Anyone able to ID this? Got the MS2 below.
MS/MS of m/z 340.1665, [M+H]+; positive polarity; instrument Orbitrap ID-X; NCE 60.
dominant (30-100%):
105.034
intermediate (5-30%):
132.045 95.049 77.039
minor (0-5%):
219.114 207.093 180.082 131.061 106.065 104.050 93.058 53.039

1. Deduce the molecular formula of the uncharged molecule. C19H21N3O3
2. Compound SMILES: C1COCC1NC(=O)C(Cc1cccnc1)NC(=O)c1ccccc1
